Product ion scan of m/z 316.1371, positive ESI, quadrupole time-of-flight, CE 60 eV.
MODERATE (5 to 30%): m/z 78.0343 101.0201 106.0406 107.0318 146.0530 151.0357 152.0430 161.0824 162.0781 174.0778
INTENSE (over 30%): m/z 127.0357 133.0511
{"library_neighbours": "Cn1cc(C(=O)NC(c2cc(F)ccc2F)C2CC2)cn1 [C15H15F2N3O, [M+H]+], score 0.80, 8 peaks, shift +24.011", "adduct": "[M+H]+", "candidate_formulas": "C11H21N7S2 (-0.5 ppm), C16H15F2N5 (+0.9 ppm), C8H19F2N7O2S (+2.9 ppm), C9H18N9O2P (-7.2 ppm), C11H26NO5PS (+9.2 ppm); 41 CHNOPSFCl formulas within 10 ppm", "formula": "C16H15F2N5", "smiles": "n1cnc2c(cnn2C)c1N1CC(Cc2ccc(F)c(F)c2)C1"}
